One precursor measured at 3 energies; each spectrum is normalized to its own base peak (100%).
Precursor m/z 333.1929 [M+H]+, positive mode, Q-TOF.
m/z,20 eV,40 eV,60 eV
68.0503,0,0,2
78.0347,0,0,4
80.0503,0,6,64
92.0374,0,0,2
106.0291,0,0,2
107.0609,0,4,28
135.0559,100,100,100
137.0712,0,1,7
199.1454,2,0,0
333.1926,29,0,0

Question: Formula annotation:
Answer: C17H24N4O3
Question: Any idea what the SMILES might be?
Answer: C1(C(N)=O)CCC(C2CCN(C(=O)c3ccc(NC)nc3)CC2)O1
Question: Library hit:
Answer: (2R,5S)-5-{1-[6-(methylamino)pyridine-3-carbonyl]piperidin-4-yl}oxolane-2-carboxamide
